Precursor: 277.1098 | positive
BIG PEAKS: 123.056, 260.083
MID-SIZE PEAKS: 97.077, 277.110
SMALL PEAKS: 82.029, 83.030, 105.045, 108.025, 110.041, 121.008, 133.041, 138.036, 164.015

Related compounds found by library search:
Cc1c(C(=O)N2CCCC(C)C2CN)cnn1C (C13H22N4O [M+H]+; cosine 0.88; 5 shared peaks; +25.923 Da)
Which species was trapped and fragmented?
[M+H]+
Candidate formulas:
C13H13FN4O2 (+1.0 ppm), C16H12N4O (+5.1 ppm), C13H16N4OS (-7.1 ppm); 29 CHNOPSFCl formulas within 10 ppm
Top-ranked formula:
C13H13FN4O2
Formula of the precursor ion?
C13H14FN4O2+
Give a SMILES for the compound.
Cc1c(C(=O)Nc2ccc(F)c(C(N)=O)c2)cnn1C
Instrument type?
Bruker timsTOF Pro 2
Energy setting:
20/40/60 eV combined
Collision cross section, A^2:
158.6
